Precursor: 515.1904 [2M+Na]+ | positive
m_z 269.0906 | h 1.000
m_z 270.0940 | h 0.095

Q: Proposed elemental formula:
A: C13H14N2O3
Q: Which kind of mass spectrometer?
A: Bruker timsTOF Pro 2
Q: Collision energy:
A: 40 eV
Q: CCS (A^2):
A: 225.6
